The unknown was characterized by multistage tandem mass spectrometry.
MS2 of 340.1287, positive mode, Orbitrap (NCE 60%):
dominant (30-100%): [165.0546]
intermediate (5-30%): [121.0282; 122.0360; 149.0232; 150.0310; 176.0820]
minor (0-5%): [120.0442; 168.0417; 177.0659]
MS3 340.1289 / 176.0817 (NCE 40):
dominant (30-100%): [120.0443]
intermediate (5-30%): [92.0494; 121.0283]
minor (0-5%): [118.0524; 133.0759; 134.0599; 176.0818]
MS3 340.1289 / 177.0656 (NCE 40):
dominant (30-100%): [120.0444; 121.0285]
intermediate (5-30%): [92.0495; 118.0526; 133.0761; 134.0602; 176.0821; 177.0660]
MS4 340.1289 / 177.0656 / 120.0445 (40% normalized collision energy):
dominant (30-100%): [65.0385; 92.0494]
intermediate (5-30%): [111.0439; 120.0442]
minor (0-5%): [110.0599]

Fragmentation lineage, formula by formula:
C18H18N3O4+, minus C9H8O3 gives C9H10N3O+
{"adduct": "[M+H]+", "formula": "C18H17N3O4", "smiles": "COc1cccc(C(=O)Nc2ccc(-c3nnc(C)o3)cc2)c1OC"}
